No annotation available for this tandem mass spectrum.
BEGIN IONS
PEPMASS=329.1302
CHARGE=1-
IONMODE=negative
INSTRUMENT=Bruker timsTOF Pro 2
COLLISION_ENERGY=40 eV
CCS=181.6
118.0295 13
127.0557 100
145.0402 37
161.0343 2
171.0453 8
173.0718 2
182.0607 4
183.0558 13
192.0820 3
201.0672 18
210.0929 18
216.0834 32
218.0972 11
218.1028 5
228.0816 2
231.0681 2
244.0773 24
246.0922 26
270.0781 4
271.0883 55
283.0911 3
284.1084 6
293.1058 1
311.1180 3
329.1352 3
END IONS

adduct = [M-H]-
formula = C21H18N2O2
smiles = O=C(Nc1ccccc1C(=O)NC1CC1)c1ccc2ccccc2c1
